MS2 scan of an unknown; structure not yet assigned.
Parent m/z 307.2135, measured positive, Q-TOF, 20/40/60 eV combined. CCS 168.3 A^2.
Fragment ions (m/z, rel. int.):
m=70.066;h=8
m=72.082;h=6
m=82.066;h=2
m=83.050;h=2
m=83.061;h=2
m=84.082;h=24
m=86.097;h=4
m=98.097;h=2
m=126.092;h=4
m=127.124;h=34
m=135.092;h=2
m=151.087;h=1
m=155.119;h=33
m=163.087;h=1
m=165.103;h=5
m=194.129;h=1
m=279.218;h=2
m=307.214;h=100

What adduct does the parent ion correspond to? [M+H]+. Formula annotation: C16H26N4O2. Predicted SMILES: CCN1CCCN(CC2CCOC2c2nccn2C)CC1=O. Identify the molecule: 1-ethyl-4-{[(2R,3S)-2-(1-methyl-1H-imidazol-2-yl)oxolan-3-yl]methyl}-1,4-diazepan-2-one.
